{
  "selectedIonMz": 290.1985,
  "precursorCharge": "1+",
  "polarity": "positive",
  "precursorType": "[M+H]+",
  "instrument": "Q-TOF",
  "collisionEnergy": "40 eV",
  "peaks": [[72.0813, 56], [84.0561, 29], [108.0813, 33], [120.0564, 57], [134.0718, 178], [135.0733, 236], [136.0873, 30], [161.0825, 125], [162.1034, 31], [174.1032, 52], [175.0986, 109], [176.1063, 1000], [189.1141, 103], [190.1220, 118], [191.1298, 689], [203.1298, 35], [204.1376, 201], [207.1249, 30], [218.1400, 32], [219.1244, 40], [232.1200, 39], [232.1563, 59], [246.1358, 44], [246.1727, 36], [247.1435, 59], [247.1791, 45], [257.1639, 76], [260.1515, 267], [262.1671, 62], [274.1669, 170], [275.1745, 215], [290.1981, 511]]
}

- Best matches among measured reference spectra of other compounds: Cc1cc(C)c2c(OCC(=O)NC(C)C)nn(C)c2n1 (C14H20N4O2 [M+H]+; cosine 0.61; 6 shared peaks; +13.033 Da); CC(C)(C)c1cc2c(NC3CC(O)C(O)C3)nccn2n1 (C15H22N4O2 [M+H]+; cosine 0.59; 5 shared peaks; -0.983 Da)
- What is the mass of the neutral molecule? 289.1903
- Which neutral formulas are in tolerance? C12H24FN5O2 (-0.6 ppm), C13H28N3O2P (-2.4 ppm), C15H23N5O (+3.3 ppm), C15H31NS2 (+5.0 ppm), C12H27N5OS (-8.3 ppm); 8 CHNOPSFCl formulas within 10 ppm
- Chemical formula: C15H23N5O
- MS2 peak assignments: 275.1745 C14H21N5O+; 274.1669 C14H20N5O+; 260.1515 C13H18N5O+; 191.1298 C10H15N4+; 175.0986 C9H11N4+
- Tentative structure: CCN(CC)C(=O)c1cc(C(C)(C)C)n2nc(C)nc2n1
